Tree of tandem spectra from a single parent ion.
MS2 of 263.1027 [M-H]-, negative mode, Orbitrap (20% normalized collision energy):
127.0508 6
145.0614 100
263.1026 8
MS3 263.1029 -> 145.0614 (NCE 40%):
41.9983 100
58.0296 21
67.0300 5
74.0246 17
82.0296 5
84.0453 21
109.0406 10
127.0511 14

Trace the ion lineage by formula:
C13H15N2O4- -(C8H6O)-> C5H9N2O3-
formula	C13H16N2O4
class	Amino acids, peptides, and analogues
np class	Amino acids and Peptides > Small peptides > Dipeptides
smiles	NC(=O)CCC(NC(=O)Cc1ccccc1)C(=O)O
name	Phenylacetylglutamine
